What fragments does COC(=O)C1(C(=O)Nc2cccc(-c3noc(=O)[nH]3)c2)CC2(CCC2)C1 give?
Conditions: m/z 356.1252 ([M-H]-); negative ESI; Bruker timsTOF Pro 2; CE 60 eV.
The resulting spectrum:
[
93.034, 0.06
99.008, 0.23
104.036, 0.30
115.032, 0.06 "C7H3N2-"
116.028, 0.08
119.051, 0.03 "C8H7O-"
121.066, 0.16 "C8H9O-"
123.079, 0.12
123.082, 0.08 "C8H11O-"
131.048, 0.75
158.035, 1.00
159.021, 0.04 "C8H3N2O2-"
202.018, 0.14
202.027, 0.16
203.028, 0.18
]
